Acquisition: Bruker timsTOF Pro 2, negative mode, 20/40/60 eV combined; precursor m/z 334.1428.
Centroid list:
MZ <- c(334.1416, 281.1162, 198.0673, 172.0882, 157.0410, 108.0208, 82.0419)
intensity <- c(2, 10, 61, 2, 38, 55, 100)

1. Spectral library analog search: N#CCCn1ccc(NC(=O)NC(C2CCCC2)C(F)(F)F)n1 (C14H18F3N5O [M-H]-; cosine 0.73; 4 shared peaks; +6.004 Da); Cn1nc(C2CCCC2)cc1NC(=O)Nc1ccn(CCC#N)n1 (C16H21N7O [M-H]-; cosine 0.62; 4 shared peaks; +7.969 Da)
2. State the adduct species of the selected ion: [M-H]-
3. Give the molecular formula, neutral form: C17H17N7O
4. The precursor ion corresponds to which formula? C17H16N7O-
5. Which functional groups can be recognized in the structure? nitrile; urea; benzene ring; pyrazole
6. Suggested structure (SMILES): Cc1nn(-c2ccccc2)cc1NC(=O)Nc1ccn(CCC#N)n1
